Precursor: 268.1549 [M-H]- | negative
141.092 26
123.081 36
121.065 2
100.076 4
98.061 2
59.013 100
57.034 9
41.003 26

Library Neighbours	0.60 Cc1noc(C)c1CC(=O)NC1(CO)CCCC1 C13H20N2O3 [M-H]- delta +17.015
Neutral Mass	269.1627
Formula	C14H23NO4
Diagnostic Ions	59.013 = acetate or sugar cross-ring ion
Rdbe	4
Smiles	O=C(CC1(CC(=O)O)CCCC1)N1CCOCC1C
Instrument	Orbitrap ID-X
Collision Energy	NCE 60%
